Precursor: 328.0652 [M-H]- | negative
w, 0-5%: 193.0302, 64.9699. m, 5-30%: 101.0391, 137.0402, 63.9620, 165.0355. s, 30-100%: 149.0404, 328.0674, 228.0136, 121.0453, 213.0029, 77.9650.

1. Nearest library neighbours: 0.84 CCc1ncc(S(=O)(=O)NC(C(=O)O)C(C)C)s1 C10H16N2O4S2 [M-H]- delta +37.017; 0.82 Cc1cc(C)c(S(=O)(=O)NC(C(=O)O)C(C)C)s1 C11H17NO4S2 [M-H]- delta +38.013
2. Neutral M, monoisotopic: 329.0733
3. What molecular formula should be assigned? C14H16FNO5S
4. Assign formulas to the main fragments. 228.0136 C9H7FNO3S-; 149.0404 C9H6FO-; 121.0453 C8H6F-; 101.0391 C8H5-; 77.9650 NO2S-; 64.9699 HO2S-; 63.9620 O2S-
5. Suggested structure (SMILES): Cc1c(S(=O)(=O)NC(C(=O)O)C(C)C)oc2ccc(F)cc12
6. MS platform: Orbitrap ID-X
7. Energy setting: merged NCE 20/30/60
